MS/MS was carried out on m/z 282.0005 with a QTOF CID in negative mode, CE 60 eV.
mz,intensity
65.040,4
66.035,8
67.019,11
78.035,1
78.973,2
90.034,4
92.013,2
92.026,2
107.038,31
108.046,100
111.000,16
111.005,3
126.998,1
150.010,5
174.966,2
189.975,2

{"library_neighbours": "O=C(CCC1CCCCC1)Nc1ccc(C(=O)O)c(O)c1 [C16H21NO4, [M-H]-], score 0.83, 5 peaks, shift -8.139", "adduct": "[M-H]-", "formula": "C12H10ClNO3S", "precursor_ion": "C12H9ClNO3S-", "fragments": "111.000 C6H4Cl-; 108.046 C6H6NO-; 107.038 C6H5NO-", "groups": "phenol, aniline nitrogen, sulfonamide, benzene ring, aryl chloride", "smiles": "O=S(=O)(Nc1cccc(O)c1)c1ccc(Cl)cc1"}
